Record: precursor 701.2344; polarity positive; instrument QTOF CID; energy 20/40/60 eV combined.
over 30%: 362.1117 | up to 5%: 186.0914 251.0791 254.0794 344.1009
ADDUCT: [2M+Na]+
FORMULA: C18H17N3O4
SMILES: O=C(CCc1nc(-c2ccoc2)no1)N1CCCc2cccc(O)c21
